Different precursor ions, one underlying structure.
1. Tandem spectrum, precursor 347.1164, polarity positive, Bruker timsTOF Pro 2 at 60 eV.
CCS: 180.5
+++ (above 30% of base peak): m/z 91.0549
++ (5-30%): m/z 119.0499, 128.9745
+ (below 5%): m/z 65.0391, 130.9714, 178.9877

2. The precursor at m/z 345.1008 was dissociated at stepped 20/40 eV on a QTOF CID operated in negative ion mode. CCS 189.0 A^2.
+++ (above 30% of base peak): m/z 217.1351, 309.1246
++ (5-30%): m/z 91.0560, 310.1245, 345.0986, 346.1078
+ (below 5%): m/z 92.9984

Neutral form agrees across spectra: 346.1091 from 347.1164 as [M+H]+; 346.1081 from 345.1008 as [M-H]-.
Neutral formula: C18H19ClN2O3. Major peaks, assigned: from the [M+H]+ precursor, 128.9745 C5H2ClO2+; 119.0499 C8H7O+; 91.0549 C7H7+; 65.0391 C5H5+. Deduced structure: Cc1ccccc1C(=O)NC1CCN(C(=O)c2ccc(Cl)o2)CC1. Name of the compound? N-[1-(5-chlorofuran-2-carbonyl)piperidin-4-yl]-2-methylbenzamide.
